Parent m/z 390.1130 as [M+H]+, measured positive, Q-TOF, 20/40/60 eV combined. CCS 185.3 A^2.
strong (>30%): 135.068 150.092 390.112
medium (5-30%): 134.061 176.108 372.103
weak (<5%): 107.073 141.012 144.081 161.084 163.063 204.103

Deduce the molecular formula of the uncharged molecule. C18H19N3O5S. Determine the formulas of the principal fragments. 150.092 C9H12NO+, 135.068 C8H9NO+, 134.061 C8H8NO+. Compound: 2-({[1-(2-methoxy-5-methylphenyl)-5-oxopyrrolidin-3-yl]formamido}methyl)-1,3-thiazole-4-carboxylic acid. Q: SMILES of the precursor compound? COc1ccc(C)cc1N1CC(C(=O)NCc2nc(C(=O)O)cs2)CC1=O.
